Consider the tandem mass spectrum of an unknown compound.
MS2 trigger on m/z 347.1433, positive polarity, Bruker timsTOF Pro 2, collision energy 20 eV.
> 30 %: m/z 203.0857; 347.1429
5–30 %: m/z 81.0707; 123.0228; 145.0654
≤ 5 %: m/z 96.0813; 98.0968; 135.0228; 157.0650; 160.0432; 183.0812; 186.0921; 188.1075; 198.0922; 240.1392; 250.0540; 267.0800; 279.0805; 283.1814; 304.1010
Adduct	[M+H]+
Formula	C18H22N2O3S
Smiles	O=S(=O)(NCCOc1cccc2ccccc12)N1CC2CCC1C2
